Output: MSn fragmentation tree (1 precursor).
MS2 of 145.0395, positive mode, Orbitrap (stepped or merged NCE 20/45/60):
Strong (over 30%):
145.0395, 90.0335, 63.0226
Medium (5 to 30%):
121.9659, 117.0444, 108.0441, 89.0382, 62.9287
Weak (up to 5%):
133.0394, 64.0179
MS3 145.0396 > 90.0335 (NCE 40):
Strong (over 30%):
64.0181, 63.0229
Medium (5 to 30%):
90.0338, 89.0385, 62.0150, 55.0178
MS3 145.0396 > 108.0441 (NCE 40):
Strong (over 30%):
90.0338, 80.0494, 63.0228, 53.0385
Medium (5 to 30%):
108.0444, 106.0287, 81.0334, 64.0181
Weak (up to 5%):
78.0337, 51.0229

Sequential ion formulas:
C8H5N2O+ -(C2HNO)-> C6H4N+
adduct	[M+H-H2O]+
formula	C8H6N2O2
smiles	O=C(O)c1ccc2cccnn12
name	pyrrolo[1,2-b]pyridazine-7-carboxylic acid
